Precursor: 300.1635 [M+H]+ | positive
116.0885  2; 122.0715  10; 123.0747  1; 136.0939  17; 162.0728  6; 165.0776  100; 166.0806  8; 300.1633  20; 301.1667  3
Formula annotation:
C13H19F2N5O
What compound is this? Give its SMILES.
CC1CN(C(=O)NCc2nc(C3CC3)n[nH]2)CCC1(F)F
Which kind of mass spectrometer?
Bruker timsTOF Pro 2
Which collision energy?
20 eV
Collision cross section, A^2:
172.4
